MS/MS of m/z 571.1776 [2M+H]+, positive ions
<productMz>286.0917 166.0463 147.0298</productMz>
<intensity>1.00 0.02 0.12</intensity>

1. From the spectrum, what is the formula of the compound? C11H10F3N5O
2. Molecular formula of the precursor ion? C22H21F6N10O2+
3. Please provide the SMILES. C1CC(C(F)(F)F)CN1C(=O)c1nc2ncccn2n1
4. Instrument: Bruker timsTOF Pro 2
5. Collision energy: 20/40/60 eV combined
